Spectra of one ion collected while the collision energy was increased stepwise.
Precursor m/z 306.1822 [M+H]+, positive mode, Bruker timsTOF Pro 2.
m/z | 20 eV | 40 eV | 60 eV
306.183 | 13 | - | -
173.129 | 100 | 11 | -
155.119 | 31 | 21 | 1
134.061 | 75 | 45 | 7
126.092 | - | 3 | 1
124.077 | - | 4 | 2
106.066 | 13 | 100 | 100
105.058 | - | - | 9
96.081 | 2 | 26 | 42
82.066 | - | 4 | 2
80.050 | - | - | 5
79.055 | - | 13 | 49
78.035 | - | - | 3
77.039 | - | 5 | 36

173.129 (C8H17N2O2+) is most intense at low collision energy but is overtaken by 106.066 (C7H8N+) at high collision energy.
Question: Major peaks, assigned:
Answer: 173.129 C8H17N2O2+, 155.119 C8H15N2O+, 134.061 C8H8NO+, 106.066 C7H8N+, 96.081 C6H10N+, 79.055 C6H7+, 77.039 C6H5+
Question: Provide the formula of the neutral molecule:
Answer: C16H23N3O3
Question: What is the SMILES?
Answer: CNC(=O)CC1(O)CCCN(C(=O)c2cc[nH]c2C2CC2)C1
